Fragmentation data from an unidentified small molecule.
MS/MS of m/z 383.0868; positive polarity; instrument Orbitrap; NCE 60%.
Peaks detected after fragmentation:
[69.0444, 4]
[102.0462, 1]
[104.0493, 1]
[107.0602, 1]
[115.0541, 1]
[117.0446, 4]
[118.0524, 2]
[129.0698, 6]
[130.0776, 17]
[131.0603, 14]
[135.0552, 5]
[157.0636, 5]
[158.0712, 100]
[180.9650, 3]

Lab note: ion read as [M+H]+, so M = 383.0868 - 1.0073 = 382.0795 Da.
Elemental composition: C19H19BrN4, +0.6 ppm, RDBE 12.
What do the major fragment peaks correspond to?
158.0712 C9H8N3+, loss of C10H12BrN
157.0636 C9H7N3+, loss of C10H13BrN
131.0603 C8H7N2+, loss of C11H13BrN2
130.0776 C10H10+, loss of C9H10BrN4
129.0698 C10H9+, loss of C9H11BrN4
117.0446 C7H5N2+, loss of C12H15BrN2
69.0444 C3H5N2+, loss of C16H15BrN2
Identified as Brc1cccc(C2(CNC(c3cccnc3)c3ncc[nH]3)CC2)c1 (molecular formula C19H19BrN4).
